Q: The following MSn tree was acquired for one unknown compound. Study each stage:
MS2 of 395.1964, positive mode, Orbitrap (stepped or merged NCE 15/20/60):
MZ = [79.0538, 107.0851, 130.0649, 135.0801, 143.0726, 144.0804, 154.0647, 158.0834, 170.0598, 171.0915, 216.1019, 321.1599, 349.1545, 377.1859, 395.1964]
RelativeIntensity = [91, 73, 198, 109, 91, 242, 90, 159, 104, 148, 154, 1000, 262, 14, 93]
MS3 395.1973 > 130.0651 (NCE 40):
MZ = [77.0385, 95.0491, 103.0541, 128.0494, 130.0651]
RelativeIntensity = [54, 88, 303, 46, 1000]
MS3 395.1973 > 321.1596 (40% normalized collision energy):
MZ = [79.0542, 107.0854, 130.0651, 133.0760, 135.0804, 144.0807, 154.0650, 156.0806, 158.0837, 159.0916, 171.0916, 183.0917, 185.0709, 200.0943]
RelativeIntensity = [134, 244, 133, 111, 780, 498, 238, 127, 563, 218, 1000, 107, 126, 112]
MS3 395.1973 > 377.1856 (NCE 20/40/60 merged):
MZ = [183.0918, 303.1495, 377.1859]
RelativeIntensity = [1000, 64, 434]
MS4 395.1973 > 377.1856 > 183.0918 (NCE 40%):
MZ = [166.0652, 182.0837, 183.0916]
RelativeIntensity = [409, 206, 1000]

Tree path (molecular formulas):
C23H27N2O4+ -(C14H19NO4)-> C9H8N+
C23H27N2O4+ -(C3H6O2)-> C20H21N2O2+
C23H27N2O4+ -(H2O)-> C23H25N2O3+ -(C11H14O3)-> C12H11N2+
Adduct: [M+H]+
Formula: C23H26N2O4
Smiles: c1ccc2[nH]cc(CC(NC(=O)COc3ccc(CC)cc3)C(=O)OCC)c2c1
